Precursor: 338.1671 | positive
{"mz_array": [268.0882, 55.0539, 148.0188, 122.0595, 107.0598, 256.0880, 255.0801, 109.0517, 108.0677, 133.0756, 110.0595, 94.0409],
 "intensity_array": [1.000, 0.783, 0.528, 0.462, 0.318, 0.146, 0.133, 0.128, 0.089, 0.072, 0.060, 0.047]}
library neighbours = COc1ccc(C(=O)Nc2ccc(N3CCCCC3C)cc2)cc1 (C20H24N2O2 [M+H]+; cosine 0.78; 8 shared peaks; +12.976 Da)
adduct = [M+H]+
formula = C20H20FN3O
precursor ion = C20H21FN3O+
fragments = 268.0882 C15H11FN3O+; 256.0880 C14H11FN3O+; 148.0188 C8H3FNO+; 133.0756 C8H9N2+; 122.0595 C7H8NO+; 108.0677 C6H8N2+; 107.0598 C6H7N2+; 55.0539 C4H7+
smiles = CC1CCCCN1c1ccc(NC(=O)c2ccc(C#N)cc2F)cc1
instrument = Orbitrap ID-X
collision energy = NCE 60
